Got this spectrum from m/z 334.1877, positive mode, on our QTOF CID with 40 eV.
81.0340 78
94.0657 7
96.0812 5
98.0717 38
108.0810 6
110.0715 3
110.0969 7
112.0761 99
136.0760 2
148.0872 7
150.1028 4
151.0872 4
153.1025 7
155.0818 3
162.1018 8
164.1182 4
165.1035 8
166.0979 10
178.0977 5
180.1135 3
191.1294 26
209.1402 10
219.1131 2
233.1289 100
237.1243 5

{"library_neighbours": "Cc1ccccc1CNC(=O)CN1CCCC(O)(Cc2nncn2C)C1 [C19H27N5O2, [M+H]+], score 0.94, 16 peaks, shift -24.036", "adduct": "[M+H]+", "formula": "C16H23N5O3", "groups": "amide, alcohol, tertiary amine, piperidine, furan", "smiles": "Cn1cnnc1CC1(O)CCCN(CC(=O)NCc2ccco2)C1", "name": "N-[(furan-2-yl)methyl]-2-{3-hydroxy-3-[(4-methyl-4H-1,2,4-triazol-3-yl)methyl]piperidin-1-yl}acetamide"}
